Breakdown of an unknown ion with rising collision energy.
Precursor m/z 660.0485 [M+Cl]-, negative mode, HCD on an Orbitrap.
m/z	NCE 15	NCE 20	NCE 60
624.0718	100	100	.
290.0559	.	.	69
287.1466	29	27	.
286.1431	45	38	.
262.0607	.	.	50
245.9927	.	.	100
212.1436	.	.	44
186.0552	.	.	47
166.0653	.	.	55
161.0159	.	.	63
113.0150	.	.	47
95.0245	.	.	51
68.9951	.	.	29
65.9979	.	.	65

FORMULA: C26H17ClF9N3O3
SMILES: c1(C2=NOC(c3cc(Cl)cc(C(F)(F)F)c3)(C(F)(F)F)C2)ccc(C(=O)NCC(=O)NCC(F)(F)F)c2ccccc12
NAME: Afoxolaner
